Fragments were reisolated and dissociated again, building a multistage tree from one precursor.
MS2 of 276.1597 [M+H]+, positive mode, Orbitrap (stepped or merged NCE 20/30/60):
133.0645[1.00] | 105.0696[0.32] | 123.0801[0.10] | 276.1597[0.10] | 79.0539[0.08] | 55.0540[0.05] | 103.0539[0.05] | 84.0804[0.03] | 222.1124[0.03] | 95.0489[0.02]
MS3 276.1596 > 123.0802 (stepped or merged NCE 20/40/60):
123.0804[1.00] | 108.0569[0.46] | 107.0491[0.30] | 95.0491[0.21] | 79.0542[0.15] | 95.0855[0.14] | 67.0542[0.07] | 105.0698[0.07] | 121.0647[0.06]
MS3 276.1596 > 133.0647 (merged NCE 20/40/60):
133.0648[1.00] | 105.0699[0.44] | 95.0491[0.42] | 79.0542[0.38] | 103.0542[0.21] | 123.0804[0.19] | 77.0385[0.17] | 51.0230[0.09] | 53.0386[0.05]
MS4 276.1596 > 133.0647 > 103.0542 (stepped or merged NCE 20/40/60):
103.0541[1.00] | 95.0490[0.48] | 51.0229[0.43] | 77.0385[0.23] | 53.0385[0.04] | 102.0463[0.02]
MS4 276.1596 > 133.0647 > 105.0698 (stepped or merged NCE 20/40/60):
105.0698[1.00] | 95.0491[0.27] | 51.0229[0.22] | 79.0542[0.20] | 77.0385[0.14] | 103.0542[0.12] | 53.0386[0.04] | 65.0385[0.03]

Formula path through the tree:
C16H22NO3+ -(C7H13NO2)-> C9H9O+ -(CH2O)-> C8H7+
C16H22NO3+ -(C7H13NO2)-> C9H9O+ -(CO)-> C8H9+
Formula: C16H21NO3
Smiles: Cc1ccc(C(=O)N(CCC(=O)O)CC2CC2)cc1C
